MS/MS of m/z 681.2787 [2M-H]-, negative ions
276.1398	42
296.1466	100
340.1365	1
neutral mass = 341.1427
formula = C20H20FNO3
name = 2-[3-({[1-(4-fluorophenyl)cyclobutyl]methyl}carbamoyl)phenyl]acetic acid
smiles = O=C(O)Cc1cccc(C(=O)NCC2(c3ccc(F)cc3)CCC2)c1
instrument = Bruker timsTOF Pro 2
collision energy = 40 eV
ccs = 254.9
